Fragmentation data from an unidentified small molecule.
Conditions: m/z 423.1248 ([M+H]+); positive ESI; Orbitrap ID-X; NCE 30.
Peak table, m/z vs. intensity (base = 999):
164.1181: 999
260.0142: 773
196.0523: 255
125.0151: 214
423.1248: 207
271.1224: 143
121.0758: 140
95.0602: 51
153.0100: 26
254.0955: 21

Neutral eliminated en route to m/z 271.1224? C8H5ClO
Anyone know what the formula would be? C19H23ClN4O3S
From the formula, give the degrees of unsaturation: 10
Top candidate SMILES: O=C(Cc1ccccc1Cl)NCCS(=O)(=O)N1CCN(c2ccccn2)CC1
